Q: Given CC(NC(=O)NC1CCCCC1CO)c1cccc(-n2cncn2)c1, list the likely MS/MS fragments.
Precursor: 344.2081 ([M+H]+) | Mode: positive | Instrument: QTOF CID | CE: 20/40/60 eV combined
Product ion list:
91.0545 2 C7H7+
93.0703 3 C7H9+
95.0861 36 C7H11+
103.0548 3 C8H7+
117.0653 3 C4H9N2O2+
118.0663 3 C8H8N+
128.0500 2 C9H6N+
130.1231 45 C7H16NO+
145.0745 6
157.0644 4
172.0878 100 C10H10N3+
173.1292 5 C8H17N2O2+
189.1145 30 C10H13N4+
215.0938 8 C11H11N4O+
326.1983 4 C18H24N5O+
344.2087 5 C18H26N5O2+
Collision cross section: 181.0
